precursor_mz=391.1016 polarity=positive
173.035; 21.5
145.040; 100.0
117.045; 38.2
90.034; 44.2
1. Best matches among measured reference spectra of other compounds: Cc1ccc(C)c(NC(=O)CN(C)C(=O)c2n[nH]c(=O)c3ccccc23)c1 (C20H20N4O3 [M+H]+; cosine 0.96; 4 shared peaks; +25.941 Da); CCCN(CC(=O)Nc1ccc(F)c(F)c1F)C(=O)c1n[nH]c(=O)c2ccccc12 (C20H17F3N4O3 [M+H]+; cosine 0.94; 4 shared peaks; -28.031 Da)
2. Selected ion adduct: [M+H]+
3. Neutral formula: C18H13F3N4O3
4. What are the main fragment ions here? 173.035 C9H5N2O2+, 145.040 C8H5N2O+, 117.045 C7H5N2+
5. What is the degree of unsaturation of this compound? 13
6. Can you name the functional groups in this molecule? amide, benzene ring, aryl fluoride
7. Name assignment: 2-[N-methyl-1-(4-oxo-3,4-dihydrophthalazin-1-yl)formamido]-N-(2,3,4-trifluorophenyl)acetamide
8. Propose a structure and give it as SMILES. c1cc(NC(=O)CN(C)C(=O)c2n[nH]c(=O)c3ccccc23)c(F)c(F)c1F
9. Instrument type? Bruker timsTOF Pro 2
10. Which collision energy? 60 eV
11. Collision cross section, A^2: 187.2
